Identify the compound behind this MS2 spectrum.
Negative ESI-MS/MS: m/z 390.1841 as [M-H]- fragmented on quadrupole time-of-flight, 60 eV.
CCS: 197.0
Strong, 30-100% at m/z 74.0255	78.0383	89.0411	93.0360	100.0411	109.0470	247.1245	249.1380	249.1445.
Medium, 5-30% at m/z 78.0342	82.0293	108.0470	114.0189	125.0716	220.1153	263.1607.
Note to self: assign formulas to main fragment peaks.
109.0470 C7H6F-, 100.0411 C4H6NO2-, 74.0255 C2H4NO2-
The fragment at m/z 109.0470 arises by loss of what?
C13H19N3O4
Elemental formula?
C20H26FN3O4
In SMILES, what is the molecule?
C(=O)(NCc1ccc(C)c(F)c1)C1CCN(C(=O)CN2CCOCC2=O)CC1
